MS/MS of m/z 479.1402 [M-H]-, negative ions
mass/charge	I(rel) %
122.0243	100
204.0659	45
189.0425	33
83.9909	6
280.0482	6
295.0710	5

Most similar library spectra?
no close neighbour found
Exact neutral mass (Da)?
480.1467
Formula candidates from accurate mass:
C24H24N4O5S (+1.5 ppm), C16H25F5N4O5S (+1.9 ppm), C15H27ClF6N2O6 (+2.7 ppm); 178 CHNOPSFCl formulas within 5 ppm
What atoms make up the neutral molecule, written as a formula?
C24H24N4O5S
Top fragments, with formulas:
83.9909 C3H2NS-
What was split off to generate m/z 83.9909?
C21H21N3O5
Which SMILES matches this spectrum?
COc1cc(Oc2ccnc3cc(OC)c(OC)cc23)ccc1NC(=O)NC(C)c1nccs1
MS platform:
Orbitrap ID-X
Collision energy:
NCE 60%
